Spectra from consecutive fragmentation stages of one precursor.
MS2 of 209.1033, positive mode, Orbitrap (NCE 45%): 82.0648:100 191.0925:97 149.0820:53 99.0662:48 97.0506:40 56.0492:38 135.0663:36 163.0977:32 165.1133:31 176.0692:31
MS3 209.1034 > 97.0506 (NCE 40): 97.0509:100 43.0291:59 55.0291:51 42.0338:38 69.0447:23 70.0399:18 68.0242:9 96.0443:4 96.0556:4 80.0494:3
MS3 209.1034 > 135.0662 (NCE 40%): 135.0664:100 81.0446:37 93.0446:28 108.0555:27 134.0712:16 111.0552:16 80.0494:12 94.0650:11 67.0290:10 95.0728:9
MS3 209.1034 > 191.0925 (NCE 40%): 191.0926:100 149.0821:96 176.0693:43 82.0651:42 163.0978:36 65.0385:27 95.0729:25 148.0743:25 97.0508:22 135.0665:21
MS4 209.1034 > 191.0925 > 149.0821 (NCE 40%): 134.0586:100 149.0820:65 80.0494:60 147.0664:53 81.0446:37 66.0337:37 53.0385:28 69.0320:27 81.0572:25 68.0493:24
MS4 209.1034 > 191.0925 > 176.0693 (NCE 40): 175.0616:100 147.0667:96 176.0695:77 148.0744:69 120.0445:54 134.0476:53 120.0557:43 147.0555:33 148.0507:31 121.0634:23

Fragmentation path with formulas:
C9H13N4O2+ -(C6H8O2)-> C3H5N4+
C9H13N4O2+ -(C3H6O2)-> C6H7N4+
C9H13N4O2+ -(H2O)-> C9H11N4O+ -(C2H2O)-> C7H9N4+
C9H13N4O2+ -(H2O)-> C9H11N4O+ -(CH3)-> C8H8N4O+
Question: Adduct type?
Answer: [M+H]+
Question: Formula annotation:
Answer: C9H12N4O2
Question: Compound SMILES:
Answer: N1(C)C(C)=C(C(=O)O)C(C)n2ncnc21
